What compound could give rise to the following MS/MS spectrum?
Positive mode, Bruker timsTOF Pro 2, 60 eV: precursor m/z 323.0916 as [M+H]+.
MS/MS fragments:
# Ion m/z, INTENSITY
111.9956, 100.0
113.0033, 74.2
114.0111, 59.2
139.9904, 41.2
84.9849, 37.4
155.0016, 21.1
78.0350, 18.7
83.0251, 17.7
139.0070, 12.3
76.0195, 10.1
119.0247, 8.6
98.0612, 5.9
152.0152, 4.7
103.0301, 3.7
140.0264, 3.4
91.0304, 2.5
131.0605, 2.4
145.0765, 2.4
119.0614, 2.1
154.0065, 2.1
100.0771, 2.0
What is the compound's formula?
C14H15ClN4O3
Resolved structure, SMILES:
Cc1noc(C2C(C)OCCN2C(=O)c2ccncc2Cl)n1
